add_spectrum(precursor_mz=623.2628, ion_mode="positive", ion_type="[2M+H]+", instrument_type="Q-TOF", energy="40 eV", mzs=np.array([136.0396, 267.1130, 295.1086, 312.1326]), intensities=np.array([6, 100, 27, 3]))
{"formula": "C17H17N3O3", "fragments": "295.1086 C17H15N2O3+; 267.1130 C16H15N2O2+; 136.0396 C7H6NO2+", "smiles": "Cc1cc(C(=O)N2Cc3ccccc3CC2C(N)=O)cc(=O)[nH]1", "name": "(3S)-2-(2-hydroxy-6-methylpyridine-4-carbonyl)-1,2,3,4-tetrahydroisoquinoline-3-carboxamide"}
